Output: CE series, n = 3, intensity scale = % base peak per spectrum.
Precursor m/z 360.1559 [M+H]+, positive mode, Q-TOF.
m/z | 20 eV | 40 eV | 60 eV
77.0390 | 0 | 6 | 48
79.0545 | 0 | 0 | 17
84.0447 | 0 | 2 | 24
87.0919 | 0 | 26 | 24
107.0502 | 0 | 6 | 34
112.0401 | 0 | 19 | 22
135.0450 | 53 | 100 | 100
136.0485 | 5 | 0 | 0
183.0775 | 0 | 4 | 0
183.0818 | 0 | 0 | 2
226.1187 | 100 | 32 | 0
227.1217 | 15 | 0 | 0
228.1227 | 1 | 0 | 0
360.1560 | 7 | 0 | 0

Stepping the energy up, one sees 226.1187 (C10H16N3O3+) lose its lead to 135.0450 (C8H7O2+).
{"fragments": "226.1187 C10H16N3O3+, 135.0450 C8H7O2+, 112.0401 C5H6NO2+, 107.0502 C7H7O+, 87.0919 C4H11N2+, 84.0447 C4H6NO+, 79.0545 C6H7+, 77.0390 C6H5+", "formula": "C18H21N3O5", "name": "1-{2-[4-(2-hydroxy-4-methylbenzoyl)piperazin-1-yl]-2-oxoethyl}pyrrolidine-2,5-dione", "smiles": "Cc1ccc(C(=O)N2CCN(C(=O)CN3C(=O)CCC3=O)CC2)c(O)c1"}
